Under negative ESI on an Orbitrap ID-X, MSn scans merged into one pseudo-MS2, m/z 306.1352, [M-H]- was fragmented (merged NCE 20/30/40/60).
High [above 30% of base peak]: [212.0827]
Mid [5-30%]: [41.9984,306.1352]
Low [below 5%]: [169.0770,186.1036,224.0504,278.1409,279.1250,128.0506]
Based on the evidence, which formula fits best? C17H17N5O. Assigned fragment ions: 212.0827 C12H10N3O-, 169.0770 C11H9N2-, 41.9984 CNO-. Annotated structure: Cc1cnc(C(=O)Nc2cccc(-c3nc(C)c(C)[nH]3)c2)cn1.
